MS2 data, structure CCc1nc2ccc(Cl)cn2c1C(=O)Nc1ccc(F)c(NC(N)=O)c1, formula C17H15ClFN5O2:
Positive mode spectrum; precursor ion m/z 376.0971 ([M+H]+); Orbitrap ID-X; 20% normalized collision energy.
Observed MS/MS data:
181.053 (49), 207.032 (5), 359.070 (9), 376.097 (100)
